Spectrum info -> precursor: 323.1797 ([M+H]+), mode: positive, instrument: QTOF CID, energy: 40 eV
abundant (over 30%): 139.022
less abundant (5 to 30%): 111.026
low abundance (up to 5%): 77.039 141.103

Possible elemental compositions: C15H20F2N6 (+2.1 ppm), C17H26N2O2S (+2.9 ppm), C15H28FO4P (+4.7 ppm), C10H23FN8OS (+7.7 ppm); 29 CHNOPSFCl formulas within 10 ppm. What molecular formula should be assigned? C17H26N2O2S. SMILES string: CCCC(=O)NCC1CCCN(C(=O)c2cc(C)sc2C)C1.
